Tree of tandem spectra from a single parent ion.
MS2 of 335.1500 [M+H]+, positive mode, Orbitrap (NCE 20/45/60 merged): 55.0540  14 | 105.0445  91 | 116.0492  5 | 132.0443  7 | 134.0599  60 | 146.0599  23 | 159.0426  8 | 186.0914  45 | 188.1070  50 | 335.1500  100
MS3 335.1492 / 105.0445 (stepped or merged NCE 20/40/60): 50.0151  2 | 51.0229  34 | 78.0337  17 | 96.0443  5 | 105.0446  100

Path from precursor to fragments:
C19H19N4O2+, minus C13H14N2O2 gives C6H5N2+
1. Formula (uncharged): C19H18N4O2
2. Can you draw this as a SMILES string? CC(C)C(c1nc(-c2cccnc2)no1)N1Cc2ccccc2C1=O
